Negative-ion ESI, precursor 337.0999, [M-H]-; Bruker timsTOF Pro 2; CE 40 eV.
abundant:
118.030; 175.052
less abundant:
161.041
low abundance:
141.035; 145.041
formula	C19H15FN2O3
smiles	CNC(=O)c1ccccc1NC(=O)c1ccc(-c2ccc(F)cc2)o1
